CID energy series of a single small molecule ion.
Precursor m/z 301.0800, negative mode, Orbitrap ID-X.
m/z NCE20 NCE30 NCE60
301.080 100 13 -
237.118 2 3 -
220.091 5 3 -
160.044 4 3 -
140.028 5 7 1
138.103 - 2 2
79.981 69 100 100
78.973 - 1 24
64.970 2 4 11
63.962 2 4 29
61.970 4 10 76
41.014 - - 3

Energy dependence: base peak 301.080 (C11H17N4O2S2-) at low CE -> 79.981 (H2NO2S-) at high CE.
{"adduct": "[M-H]-", "fragments": "79.981 H2NO2S-; 78.973 HNO2S-; 64.970 HO2S-; 63.962 O2S-; 61.970 NOS-", "formula": "C11H18N4O2S2", "smiles": "NS(=O)(=O)CC1CCCN(c2nc(C3CC3)ns2)C1"}
